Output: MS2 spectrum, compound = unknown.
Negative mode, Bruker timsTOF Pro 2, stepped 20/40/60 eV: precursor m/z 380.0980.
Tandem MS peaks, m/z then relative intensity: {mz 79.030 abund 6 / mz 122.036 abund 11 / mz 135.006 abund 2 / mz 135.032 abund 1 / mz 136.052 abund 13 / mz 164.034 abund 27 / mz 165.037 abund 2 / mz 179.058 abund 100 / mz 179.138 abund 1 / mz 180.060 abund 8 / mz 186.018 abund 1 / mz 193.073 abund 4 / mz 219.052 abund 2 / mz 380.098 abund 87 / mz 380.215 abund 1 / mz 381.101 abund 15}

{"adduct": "[M-H]-", "formula": "C16H14F3N5O3", "smiles": "Cn1c(=O)c2c(ncn2CC(=O)Nc2ccc(C(F)(F)F)cc2)n(C)c1=O", "name": "2-(1,3-dimethyl-2,6-dioxo-2,3,6,7-tetrahydro-1H-purin-7-yl)-N-[4-(trifluoromethyl)phenyl]acetamide"}
